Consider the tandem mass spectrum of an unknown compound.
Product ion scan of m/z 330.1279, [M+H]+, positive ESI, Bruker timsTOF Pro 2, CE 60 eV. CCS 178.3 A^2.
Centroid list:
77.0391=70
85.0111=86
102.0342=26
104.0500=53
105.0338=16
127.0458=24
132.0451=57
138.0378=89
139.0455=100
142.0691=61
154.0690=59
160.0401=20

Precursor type [M+H]+; M(neutral) = 330.1279 - 1.0073 = 329.1206 Da.
Elemental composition C17H19N3O2S (+2.5 ppm, RDBE 10), picked from 56 formulas within 10 ppm.
Diagnostic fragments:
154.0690 C8H12NS+, loss of C9H8N2O2
142.0691 C7H12NS+, loss of C10H8N2O2
139.0455 C7H9NS+, loss of C10H11N2O2
138.0378 C7H8NS+, loss of C10H12N2O2
132.0451 C8H6NO+, loss of C9H14N2OS
127.0458 C6H9NS+, loss of C11H11N2O2
104.0500 C7H6N+, loss of C10H14N2O2S
102.0342 C7H4N+, loss of C10H16N2O2S
77.0391 C6H5+, loss of C11H15N3O2S; phenyl
We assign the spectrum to 2-(1,2-benzoxazol-3-yl)-N-{2-[2-(propan-2-yl)-1,3-thiazol-4-yl]ethyl}acetamide, formula C17H19N3O2S, SMILES CC(C)c1nc(CCNC(=O)Cc2noc3ccccc23)cs1.
